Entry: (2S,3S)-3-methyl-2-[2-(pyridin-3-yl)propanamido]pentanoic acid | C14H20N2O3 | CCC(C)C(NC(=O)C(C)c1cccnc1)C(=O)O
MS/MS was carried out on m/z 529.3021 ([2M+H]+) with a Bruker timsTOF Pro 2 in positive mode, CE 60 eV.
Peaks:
106.065|100 [C7H8N+]
265.156|97 [C14H21N2O3+]
219.149|68 [C13H19N2O+]
134.060|67 [C8H8NO+]
152.071|36 [C8H10NO2+]
86.097|28 [C5H12N+]
107.073|20 [C7H9N+]
151.086|13 [C8H11N2O+]
221.163|4 [C13H21N2O+]
132.104|4 [C6H14NO2+]
77.041|3
Collision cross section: 227.2
